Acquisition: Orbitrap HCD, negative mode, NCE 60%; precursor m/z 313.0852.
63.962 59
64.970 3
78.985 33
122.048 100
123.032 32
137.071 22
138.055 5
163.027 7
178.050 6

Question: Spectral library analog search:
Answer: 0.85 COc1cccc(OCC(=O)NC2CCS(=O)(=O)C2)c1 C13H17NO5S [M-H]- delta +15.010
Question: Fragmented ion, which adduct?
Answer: [M-H]-
Question: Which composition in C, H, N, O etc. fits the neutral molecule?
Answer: C13H18N2O5S
Question: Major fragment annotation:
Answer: 123.032 C6H5NO2-, 78.985 CH3O2S-, 63.962 O2S-
Question: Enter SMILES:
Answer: COc1cn(CC(=O)NC2CCS(=O)(=O)C2)c(C)cc1=O
